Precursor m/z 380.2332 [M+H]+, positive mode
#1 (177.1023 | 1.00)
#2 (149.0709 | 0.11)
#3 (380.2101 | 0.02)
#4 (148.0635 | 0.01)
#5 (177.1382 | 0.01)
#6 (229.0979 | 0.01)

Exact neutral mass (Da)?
379.2260
Which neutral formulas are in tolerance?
C23H29N3O2 (-0.1 ppm), C20H33ClF3N (+1.5 ppm), C20H30FN3O3 (-3.2 ppm), C13H30FN9OS (-5.0 ppm); 18 CHNOPSFCl formulas within 5 ppm
What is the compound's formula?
C23H29N3O2
Formula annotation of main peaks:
177.1023 C10H13N2O+; 149.0709 C8H9N2O+
Structure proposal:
CCN(C)c1ccccc1NC(=O)N1CC2(CCOCC2)C1c1ccccc1
Which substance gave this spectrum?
N-{2-[ethyl(methyl)amino]phenyl}-1-phenyl-7-oxa-2-azaspiro[3.5]nonane-2-carboxamide
Instrument:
Orbitrap ID-X
Collision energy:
30% (normalized)
